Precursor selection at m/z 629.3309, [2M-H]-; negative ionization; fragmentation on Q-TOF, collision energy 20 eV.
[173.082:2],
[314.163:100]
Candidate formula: C16H21N5O2.
